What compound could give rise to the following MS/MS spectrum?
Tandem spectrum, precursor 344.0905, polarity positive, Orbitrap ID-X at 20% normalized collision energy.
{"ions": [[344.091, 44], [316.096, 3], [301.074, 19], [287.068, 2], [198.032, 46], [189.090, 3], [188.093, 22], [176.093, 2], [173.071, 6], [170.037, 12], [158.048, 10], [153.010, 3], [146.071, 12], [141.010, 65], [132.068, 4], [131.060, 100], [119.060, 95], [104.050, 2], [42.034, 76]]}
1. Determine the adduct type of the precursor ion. [M+H]+
2. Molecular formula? C16H14ClN5O2
3. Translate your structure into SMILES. O=C(COc1ccc(Cl)cc1)NCc1nnnn1-c1ccccc1
